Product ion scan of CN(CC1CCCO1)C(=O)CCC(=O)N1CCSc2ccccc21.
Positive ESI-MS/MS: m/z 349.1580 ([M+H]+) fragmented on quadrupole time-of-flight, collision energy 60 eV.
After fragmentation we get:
85.066/31 86.061/25 114.056/28 116.108/28 124.022/44 136.023/62 150.001/100 150.038/26
152.054/32 170.118/34 178.033/24 198.113/23
CCS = 183.1
